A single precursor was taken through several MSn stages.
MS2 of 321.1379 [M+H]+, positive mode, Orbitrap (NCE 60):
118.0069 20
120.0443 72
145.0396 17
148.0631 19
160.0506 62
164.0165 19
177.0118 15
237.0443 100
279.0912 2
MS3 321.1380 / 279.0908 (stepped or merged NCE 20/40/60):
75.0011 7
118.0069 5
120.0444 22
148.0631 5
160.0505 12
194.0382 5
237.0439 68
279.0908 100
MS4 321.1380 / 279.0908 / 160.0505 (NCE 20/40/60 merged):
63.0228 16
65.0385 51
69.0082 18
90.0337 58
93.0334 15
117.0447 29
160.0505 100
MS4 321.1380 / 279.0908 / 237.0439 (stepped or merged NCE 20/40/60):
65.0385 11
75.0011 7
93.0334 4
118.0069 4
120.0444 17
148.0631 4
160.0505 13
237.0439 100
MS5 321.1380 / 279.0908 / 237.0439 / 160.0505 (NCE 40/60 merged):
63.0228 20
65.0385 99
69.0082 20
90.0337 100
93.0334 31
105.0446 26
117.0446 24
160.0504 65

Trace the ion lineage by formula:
C15H21N4O2S+, minus C3H6 gives C12H15N4O2S+, minus C3H6 gives C9H9N4O2S+
{"formula": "C15H20N4O2S", "smiles": "CCCSc1n[nH]c(=O)nc1Nc1ccccc1OC(C)C", "name": "5-(2-isopropoxyanilino)-6-(propylsulfanyl)-1,2,4-triazin-3(2H)-one"}
